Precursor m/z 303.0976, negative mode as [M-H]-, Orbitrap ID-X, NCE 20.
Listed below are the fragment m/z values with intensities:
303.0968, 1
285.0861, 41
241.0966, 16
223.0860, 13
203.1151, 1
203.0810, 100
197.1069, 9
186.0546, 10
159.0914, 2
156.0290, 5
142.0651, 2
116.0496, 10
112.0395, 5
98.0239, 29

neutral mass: 304.1059
precursor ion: C15H15N2O5-
fragments: 285.0861 C15H13N2O4-; 241.0966 C14H13N2O2-; 223.0860 C14H11N2O-; 203.0810 C11H11N2O2-; 98.0239 C4H4NO2-
neutral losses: H2O (water) to 285.0861
formula: C15H16N2O5
rdbe: 9
class: Carboxylic acids and derivatives / Amino acids, peptides, and analogues
np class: Amino acids and Peptides; Small peptides; Dipeptides
groups: carboxylic acid, amide, benzene ring, indole
smiles: O=C(O)CCC(=O)NC(Cc1c[nH]c2ccccc12)C(=O)O
name: N-(3-carboxypropanoyl)tryptophan
